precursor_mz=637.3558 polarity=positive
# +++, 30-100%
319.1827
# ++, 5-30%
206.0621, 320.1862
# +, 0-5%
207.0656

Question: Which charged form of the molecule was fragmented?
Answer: [2M+H]+
Question: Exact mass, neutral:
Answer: 318.1744
Question: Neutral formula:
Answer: C18H23FN2O2
Question: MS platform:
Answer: Bruker timsTOF Pro 2
Question: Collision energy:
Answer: stepped 20/40/60 eV
Question: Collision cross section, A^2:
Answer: 239.4
